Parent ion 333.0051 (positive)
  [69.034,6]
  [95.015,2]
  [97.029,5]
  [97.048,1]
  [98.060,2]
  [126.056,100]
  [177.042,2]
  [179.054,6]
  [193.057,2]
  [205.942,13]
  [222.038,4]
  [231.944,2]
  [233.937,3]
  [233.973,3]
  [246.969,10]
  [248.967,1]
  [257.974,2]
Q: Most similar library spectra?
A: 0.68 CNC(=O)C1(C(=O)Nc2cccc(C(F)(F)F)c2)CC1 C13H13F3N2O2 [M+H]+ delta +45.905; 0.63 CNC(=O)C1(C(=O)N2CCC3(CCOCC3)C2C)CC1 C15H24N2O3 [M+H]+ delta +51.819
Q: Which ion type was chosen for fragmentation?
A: [M+H]+
Q: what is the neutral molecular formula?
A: C12H11BrF2N2O2
Q: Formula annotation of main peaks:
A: 246.969 C8H6BrF2N2+; 205.942 C6H3BrF2N+; 126.056 C6H8NO2+
Q: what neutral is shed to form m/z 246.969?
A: C4H6O2
Q: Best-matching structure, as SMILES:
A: c1(NC(=O)C2(C(=O)NC)CC2)cc(Br)c(F)cc1F
Q: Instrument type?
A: Bruker timsTOF Pro 2
Q: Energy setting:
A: 40 eV
Q: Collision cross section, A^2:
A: 165.5
